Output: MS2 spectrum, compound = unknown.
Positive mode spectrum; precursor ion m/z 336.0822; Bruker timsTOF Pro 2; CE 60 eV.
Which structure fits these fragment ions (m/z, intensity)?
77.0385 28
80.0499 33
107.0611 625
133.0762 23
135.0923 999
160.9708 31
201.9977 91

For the [M+H]+ case the neutral comes to 336.0822 - 1.0073 = 335.0749 Da.
Elemental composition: C14H18BrN5, +1.1 ppm, RDBE 8.
Given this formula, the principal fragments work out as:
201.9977 C6H9BrN3+, loss of C8H10N2
135.0923 C8H11N2+, loss of C6H8BrN3
107.0611 C6H7N2+, loss of C8H12BrN3
The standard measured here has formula C14H18BrN5 and structure Cc1nc(C)c(Br)c(NCc2cnn3c2CCCC3)n1.
